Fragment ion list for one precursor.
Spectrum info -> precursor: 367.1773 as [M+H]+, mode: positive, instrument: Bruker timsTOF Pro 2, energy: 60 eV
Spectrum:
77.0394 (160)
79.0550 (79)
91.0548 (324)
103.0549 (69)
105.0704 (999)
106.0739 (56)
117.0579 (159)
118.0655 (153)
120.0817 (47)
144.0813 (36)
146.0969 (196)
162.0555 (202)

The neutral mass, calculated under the [M+H]+ assumption, is 367.1773 - 1.0073 = 366.1700 Da.
Tolerance 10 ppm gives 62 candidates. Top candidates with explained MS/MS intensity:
C17H23FN4O4 -0.8 ppm, 100%
C18H27N2O4P -2.2 ppm, 100%
C20H22N4O3 +2.3 ppm, 100%
C19H27ClN2O3 -2.7 ppm, 100%
C14H23N8O2P +5.1 ppm, 100%
Coverage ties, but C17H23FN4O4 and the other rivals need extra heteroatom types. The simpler C20H22N4O3 is right (+2.3 ppm; RDBE 12).
Main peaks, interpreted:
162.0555 C9H8NO2+, loss of C11H15N3O
146.0969 C10H12N+, loss of C10H11N3O3
118.0655 C8H8N+, loss of C12H15N3O3
117.0579 C8H7N+, loss of C12H16N3O3
105.0704 C8H9+, loss of C12H14N4O3
103.0549 C8H7+, loss of C12H16N4O3
91.0548 C7H7+, loss of C13H16N4O3; benzyl/tropylium
79.0550 C6H7+, loss of C14H16N4O3
77.0394 C6H5+, loss of C14H18N4O3; phenyl
The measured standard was 3-[2-(2,3-dihydro-1H-isoindol-2-yl)ethyl]-1-[2-(2-oxo-2,3-dihydro-1,3-benzoxazol-3-yl)ethyl]urea (C20H22N4O3), SMILES O=C(NCCN1Cc2ccccc2C1)NCCn1c(=O)oc2ccccc21.
